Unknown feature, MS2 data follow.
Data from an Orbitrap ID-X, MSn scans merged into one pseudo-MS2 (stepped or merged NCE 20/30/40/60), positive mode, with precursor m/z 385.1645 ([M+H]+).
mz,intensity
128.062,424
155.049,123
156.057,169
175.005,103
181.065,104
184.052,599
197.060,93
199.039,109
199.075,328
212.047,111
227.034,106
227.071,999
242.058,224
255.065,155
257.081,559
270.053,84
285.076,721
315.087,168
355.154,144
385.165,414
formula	C22H24O6
class	Hydrolyzable tannins
smiles	COc1c2c(cc3c1-c1c(cc4c(c1OC)OCO4)CC(C)C(C)C3)OCO2
name	Schizandrin C
